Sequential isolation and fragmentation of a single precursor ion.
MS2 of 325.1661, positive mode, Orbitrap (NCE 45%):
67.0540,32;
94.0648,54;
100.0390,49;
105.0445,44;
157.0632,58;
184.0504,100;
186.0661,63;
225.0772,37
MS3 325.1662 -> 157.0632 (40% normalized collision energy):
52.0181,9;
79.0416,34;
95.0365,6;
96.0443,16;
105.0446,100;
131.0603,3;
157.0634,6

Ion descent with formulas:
C18H21N4O2+ -(C9H14NO2)-> C9H7N3+
Q: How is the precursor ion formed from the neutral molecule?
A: [M+H]+
Q: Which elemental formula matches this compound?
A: C18H20N4O2
Q: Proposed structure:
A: O=C(c1cnc(-c2ccccn2)nc1)N(CC1CCOC1)C1CC1
